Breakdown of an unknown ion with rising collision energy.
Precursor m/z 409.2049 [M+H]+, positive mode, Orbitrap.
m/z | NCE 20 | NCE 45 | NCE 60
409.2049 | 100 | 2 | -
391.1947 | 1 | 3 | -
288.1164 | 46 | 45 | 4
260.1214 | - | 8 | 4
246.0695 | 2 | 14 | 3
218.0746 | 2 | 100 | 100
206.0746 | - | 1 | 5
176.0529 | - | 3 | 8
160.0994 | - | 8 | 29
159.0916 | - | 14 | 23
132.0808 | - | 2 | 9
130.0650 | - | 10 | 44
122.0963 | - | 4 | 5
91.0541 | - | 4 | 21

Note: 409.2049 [C23H29N4OS+] is the top peak at low CE, replaced by 218.0746 [C11H12N3S+] once the energy is high.
- For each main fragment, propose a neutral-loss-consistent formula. 288.1164 C15H18N3OS+; 246.0695 C12H12N3OS+; 218.0746 C11H12N3S+; 130.0650 C9H8N+; 91.0541 C7H7+
- Suggest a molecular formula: C23H28N4OS
- Which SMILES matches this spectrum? CCCn1c(CCc2ccccc2)nnc1SCC(=O)Nc1c(C)cccc1C
